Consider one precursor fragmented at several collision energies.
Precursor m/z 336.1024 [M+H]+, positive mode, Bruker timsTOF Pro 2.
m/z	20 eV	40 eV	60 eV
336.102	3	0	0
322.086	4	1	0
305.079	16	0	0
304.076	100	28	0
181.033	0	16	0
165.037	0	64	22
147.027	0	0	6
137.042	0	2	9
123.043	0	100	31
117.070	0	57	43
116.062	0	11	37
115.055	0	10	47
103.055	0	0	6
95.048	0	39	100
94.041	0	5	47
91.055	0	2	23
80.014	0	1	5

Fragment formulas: 304.076 C14H14N3O3S+, 181.033 C9H9O2S+, 165.037 C9H9OS+, 117.070 C9H9+, 116.062 C9H8+, 115.055 C9H7+, 94.041 C4H4N3+, 91.055 C7H7+. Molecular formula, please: C15H17N3O4S. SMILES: COC(=O)c1cc(NS(=O)(=O)c2ccc3c(c2)CCC3)n(C)n1. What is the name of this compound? methyl 5-(2,3-dihydro-1H-indene-5-sulfonamido)-1-methyl-1H-pyrazole-3-carboxylate.
